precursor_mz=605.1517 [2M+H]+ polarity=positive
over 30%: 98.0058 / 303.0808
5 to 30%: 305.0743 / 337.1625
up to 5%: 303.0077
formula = C15H14N2O3S
precursor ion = C30H29N4O6S2+
groups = ester, lactam, benzene ring, thiazole
smiles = O=C(OCc1cncs1)c1cccc(N2CCCC2=O)c1
instrument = Bruker timsTOF Pro 2
collision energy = 40 eV
ccs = 231.1
